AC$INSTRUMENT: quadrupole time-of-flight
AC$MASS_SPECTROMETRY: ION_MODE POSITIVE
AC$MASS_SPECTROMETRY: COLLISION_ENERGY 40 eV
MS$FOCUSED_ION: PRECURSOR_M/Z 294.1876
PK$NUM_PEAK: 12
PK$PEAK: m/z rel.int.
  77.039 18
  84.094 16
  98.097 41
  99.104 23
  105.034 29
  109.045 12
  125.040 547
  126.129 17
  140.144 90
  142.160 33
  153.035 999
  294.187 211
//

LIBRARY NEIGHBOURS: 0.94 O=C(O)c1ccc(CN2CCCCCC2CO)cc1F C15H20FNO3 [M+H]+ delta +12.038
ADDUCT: [M+H]+
NEUTRAL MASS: 293.1791
CANDIDATE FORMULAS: C9H23N7O4 (-2.8 ppm), C17H24FNO2 (+4.1 ppm), C12H25ClFN5 (+7.1 ppm), C12H22F3N5 (-8.2 ppm), C10H21F2N7O (+9.4 ppm); 10 CHNOPSFCl formulas within 10 ppm
FORMULA: C17H24FNO2
GROUPS: carboxylic acid; tertiary amine; benzene ring; piperidine; aryl fluoride
SMILES: CC(C)C1(C)CCN(Cc2ccc(C(=O)O)c(F)c2)CC1
